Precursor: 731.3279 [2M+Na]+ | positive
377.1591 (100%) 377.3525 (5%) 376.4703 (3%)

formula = C19H22N4O3
instrument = Bruker timsTOF Pro 2
collision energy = 20 eV
ccs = 277.0
